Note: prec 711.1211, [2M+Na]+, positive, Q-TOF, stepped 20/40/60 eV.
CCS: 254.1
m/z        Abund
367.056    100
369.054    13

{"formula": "C14H17FN2O3S2", "precursor_ion": "C28H34F2N4NaO6S4+"}
